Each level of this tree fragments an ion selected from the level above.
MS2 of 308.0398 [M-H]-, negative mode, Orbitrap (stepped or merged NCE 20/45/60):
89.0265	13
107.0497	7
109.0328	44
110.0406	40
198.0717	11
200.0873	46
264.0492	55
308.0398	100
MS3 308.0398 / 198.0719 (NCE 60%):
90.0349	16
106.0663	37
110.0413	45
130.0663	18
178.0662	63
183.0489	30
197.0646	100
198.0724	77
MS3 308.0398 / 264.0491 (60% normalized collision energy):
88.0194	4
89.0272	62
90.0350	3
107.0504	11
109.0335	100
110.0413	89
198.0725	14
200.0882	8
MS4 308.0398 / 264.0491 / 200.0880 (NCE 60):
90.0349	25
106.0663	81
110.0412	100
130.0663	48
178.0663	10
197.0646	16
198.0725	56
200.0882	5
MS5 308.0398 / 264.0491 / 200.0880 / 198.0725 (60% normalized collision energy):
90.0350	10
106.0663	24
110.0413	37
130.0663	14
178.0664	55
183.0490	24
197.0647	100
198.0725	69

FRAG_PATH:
C14H11FNO4S-, minus CO2 gives C13H11FNO2S-
formula	C14H12FNO4S
smiles	Cc1cccc(S(=O)(=O)Nc2ccc(C(=O)O)c(F)c2)c1
